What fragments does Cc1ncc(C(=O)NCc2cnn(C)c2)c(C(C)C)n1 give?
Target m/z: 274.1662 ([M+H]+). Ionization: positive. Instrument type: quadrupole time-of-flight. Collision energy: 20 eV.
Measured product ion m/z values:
mz,intensity,formula
95.061,46,C5H7N2+
110.072,2,C5H8N3+
124.076,3,
163.087,49,C9H11N2O+
165.103,6,C9H13N2O+
178.098,4,C9H12N3O+
180.114,4,C9H14N3O+
192.114,20,C10H14N3O+
233.140,2,
274.167,100,C14H20N5O+
